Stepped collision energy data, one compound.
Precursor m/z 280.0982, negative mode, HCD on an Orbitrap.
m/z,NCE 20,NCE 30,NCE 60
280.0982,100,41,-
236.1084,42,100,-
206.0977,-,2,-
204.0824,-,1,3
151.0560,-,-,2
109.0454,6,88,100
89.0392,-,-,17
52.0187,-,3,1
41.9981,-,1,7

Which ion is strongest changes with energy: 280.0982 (C14H15FNO4-) at the low end, 109.0454 (C7H6F-) at the high end.
1. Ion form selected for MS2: [M-H]-
2. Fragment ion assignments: 236.1084 C13H15FNO2-, 109.0454 C7H6F-, 89.0392 C7H5-
3. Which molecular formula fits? C14H16FNO4
4. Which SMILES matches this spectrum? Cc1cc(F)ccc1C(=O)NC1(C(=O)O)CCOCC1
